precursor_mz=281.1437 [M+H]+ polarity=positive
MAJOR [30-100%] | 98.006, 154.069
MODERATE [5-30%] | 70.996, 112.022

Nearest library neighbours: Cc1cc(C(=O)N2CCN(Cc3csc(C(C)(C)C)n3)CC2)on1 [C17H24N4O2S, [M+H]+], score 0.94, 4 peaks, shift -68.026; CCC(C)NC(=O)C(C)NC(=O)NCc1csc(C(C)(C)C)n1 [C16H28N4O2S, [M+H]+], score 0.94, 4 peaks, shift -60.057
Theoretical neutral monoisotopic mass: 280.1358
Candidate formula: C13H20N4OS
The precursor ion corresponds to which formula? C13H21N4OS+
Can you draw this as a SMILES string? CC(O)Cc1cn(Cc2csc(C(C)(C)C)n2)nn1
State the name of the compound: 1-{1-[(2-tert-butyl-1,3-thiazol-4-yl)methyl]-1H-1,2,3-triazol-4-yl}propan-2-ol
MS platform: Bruker timsTOF Pro 2
CE: 40 eV
CCS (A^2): 169.1
